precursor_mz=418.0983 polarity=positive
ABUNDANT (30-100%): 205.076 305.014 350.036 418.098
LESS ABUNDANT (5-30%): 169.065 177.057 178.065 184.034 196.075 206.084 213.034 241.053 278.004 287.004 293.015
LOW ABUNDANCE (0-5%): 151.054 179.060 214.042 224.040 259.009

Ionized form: [M+H]+
What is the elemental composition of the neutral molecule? C20H20ClN3O3S
Structure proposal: N1=C(c2ccccc2)c2cc(Cl)ccc2S(=O)(=O)N1CC(=O)NC1CCCC1
Instrument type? Orbitrap ID-X, MSn scans merged into one pseudo-MS2
Collision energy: NCE 20/30/40/60 merged
